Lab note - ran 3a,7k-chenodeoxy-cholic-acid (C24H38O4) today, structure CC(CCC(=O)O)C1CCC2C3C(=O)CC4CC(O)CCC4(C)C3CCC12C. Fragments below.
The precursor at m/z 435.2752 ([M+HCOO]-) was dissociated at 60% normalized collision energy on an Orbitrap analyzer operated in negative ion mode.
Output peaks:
30-100%: 389.268 [C24H37O4-] 44.998 [CHO2-].
